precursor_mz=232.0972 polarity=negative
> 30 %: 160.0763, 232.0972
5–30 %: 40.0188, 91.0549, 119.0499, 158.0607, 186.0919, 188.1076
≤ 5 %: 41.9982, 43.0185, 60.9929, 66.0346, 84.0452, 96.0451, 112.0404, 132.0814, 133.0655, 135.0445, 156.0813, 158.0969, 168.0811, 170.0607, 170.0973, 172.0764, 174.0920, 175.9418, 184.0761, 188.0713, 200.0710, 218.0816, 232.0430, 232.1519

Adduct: [M-H]-
Neutral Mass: 233.1052
Formula: C13H15NO3
Fragments: 188.1076 C12H14NO-, 186.0919 C12H12NO-, 160.0763 C10H10NO-
Neutral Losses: CO2 (carbon dioxide) to 188.1076, CH2O2 (formic acid (or H2O + CO)) to 186.0919
Rdbe: 7
Smiles: Cc1cccc(C(=O)N2CCCC2C(=O)O)c1
Instrument: Orbitrap ID-X
Collision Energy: merged NCE 20/30/60
